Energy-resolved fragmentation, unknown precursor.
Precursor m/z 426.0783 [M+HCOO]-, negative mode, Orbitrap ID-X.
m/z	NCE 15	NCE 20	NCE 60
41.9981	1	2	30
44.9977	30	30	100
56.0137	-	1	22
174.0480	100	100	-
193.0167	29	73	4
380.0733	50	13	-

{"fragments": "380.0733 C16H13ClF2N5O2-; 174.0480 C6H6F2N3O-; 56.0137 C2H2NO-; 41.9981 CNO-", "formula": "C16H14ClF2N5O2", "smiles": "Cn1cc(C(=O)NCCc2nc(-c3ccc(Cl)cc3)no2)c(C(F)F)n1"}
